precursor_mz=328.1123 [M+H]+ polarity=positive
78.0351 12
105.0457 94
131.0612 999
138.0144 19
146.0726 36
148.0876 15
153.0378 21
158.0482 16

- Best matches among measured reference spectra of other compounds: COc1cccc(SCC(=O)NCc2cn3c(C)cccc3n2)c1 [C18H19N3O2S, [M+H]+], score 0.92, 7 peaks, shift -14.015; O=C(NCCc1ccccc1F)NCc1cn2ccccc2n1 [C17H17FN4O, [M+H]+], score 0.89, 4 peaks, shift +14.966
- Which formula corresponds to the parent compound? C17H17N3O2S
- Fragment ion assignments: 146.0726 C8H8N3+; 131.0612 C8H7N2+
- Propose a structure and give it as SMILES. COc1cccc(SCC(=O)NCc2cn3ccccc3n2)c1
- Instrument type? Bruker timsTOF Pro 2
- Energy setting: 40 eV
- CCS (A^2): 169.0
